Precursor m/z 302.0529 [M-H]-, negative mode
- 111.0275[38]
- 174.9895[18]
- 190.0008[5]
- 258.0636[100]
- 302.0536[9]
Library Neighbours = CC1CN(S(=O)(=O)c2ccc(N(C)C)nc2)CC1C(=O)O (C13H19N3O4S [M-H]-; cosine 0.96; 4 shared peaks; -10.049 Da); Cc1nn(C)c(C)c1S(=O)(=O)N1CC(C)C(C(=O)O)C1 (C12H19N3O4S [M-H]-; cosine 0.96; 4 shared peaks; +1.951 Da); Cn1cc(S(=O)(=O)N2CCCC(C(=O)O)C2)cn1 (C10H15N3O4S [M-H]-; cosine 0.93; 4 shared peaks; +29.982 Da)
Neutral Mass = 303.0599
Candidate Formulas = C12H17NO4S2 (+0.9 ppm), C11H15FN3O2PS (-1.6 ppm), C13H13N5S2 (-3.5 ppm), C11H13NO9 (+3.8 ppm), C12H14FNO5S (+8.3 ppm); 54 CHNOPSFCl formulas within 10 ppm
Formula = C12H17NO4S2
Precursor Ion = C12H16NO4S2-
Fragments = 258.0636 C11H16NO2S2-; 190.0008 C6H8NO2S2-; 174.9895 C6H7O2S2-; 111.0275 C6H7S-
Smiles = CCc1ccc(S(=O)(=O)N2CC(C)C(C(=O)O)C2)s1
Name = rac-(3R,4R)-1-[(5-ethylthiophen-2-yl)sulfonyl]-4-methylpyrrolidine-3-carboxylic acid
Instrument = Bruker timsTOF Pro 2
Collision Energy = 20/40/60 eV combined
Ccs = 166.4
